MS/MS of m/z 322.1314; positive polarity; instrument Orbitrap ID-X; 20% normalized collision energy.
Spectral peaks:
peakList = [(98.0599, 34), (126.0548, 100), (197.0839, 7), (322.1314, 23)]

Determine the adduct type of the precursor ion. [M+H]+. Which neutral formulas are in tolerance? C16H20ClN3O2 (-0.9 ppm), C13H23NO6S (-1.5 ppm), C11H21Cl2N7 (+1.8 ppm), C11H23ClF3N3S (-3.8 ppm), C13H21ClFN3O3 (-4.4 ppm); 21 CHNOPSFCl formulas within 5 ppm. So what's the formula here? C16H20ClN3O2. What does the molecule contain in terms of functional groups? amide; lactam; aniline nitrogen; benzene ring; piperazine; aryl chloride. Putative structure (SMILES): C1CN(C(=O)CN2CCCC2=O)CCN1c1cccc(Cl)c1.
